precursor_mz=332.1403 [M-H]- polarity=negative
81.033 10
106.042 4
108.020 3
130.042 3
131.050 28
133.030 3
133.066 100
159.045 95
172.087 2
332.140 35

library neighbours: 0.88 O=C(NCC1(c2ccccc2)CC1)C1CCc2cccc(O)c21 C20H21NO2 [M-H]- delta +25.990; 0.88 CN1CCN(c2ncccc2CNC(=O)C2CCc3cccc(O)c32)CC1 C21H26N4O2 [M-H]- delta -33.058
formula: C20H19N3O2
precursor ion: C20H18N3O2-
rdbe: 13
smiles: O=C(Nc1cnn(Cc2ccccc2)c1)C1CCOc2ccccc21
instrument: Orbitrap ID-X, MSn scans merged into one pseudo-MS2
collision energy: stepped or merged NCE 20/30/40/60
